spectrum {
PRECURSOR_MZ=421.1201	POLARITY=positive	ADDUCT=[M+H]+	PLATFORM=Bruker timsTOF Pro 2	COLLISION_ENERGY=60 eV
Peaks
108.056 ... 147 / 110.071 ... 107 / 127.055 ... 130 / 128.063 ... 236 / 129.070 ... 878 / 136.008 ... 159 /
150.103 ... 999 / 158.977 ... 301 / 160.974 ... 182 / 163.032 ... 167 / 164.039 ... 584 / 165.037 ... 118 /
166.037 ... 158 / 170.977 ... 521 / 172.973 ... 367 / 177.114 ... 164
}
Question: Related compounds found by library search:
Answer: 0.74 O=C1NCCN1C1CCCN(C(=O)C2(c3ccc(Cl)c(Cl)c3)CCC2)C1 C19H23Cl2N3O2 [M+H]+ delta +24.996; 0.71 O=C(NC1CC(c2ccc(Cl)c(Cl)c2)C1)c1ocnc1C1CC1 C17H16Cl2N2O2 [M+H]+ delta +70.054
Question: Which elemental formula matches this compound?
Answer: C20H22Cl2N4O2
Question: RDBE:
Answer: 11
Question: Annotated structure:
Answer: Cn1ccc(N2CCCC(NC(=O)C3(c4ccc(Cl)c(Cl)c4)CCC3)C2=O)n1
